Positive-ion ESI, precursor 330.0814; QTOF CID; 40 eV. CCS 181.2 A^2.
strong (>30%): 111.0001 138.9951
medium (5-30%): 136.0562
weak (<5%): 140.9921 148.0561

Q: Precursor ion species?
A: [M+H]+
Q: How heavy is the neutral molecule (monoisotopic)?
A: 329.0731
Q: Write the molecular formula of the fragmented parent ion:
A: C17H14ClFN3O+
Q: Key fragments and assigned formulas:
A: 138.9951 C7H4ClO+, 111.0001 C6H4Cl+
Q: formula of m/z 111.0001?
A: C6H4Cl+
Q: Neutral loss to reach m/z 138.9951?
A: C10H10FN3
Q: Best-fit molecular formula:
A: C17H13ClFN3O
Q: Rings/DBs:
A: 12
Q: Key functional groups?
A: amide; benzene ring; pyrazole; aryl fluoride; aryl chloride
Q: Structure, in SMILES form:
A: Cc1c(NC(=O)c2cccc(Cl)c2)cnn1-c1ccccc1F
